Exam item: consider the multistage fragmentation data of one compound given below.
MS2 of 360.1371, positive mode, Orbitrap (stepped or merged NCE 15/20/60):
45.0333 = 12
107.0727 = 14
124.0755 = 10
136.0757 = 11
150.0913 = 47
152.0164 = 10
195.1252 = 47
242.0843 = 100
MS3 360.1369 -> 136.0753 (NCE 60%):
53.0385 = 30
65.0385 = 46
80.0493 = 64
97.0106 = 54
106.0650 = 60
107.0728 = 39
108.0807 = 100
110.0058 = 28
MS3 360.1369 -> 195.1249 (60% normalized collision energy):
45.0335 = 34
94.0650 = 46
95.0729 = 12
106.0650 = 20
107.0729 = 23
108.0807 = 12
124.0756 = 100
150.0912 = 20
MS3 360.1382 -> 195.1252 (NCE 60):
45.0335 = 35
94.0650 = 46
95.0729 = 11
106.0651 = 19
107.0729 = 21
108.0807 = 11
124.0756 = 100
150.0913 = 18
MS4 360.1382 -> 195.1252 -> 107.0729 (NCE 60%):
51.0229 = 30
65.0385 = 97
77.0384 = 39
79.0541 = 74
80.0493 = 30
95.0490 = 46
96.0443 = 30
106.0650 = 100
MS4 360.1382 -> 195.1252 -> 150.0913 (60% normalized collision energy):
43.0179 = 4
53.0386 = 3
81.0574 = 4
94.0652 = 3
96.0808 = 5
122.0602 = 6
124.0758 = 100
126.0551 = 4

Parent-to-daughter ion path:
C18H22N3O3S+ -(C10H12N2O2S)-> C8H10NO+
C18H22N3O3S+ -(C7H5N2OS)-> C11H17NO2+ -(C4H8O2)-> C7H9N+
C18H22N3O3S+ -(C7H5N2OS)-> C11H17NO2+ -(C2H5O)-> C9H12NO+
ADDUCT: [M+H]+
FORMULA: C18H21N3O3S
SMILES: C(c1nccc(OCCCOC)c1C)[S+]([O-])c1nc2ccccc2[nH]1
NAME: Rabeprazole
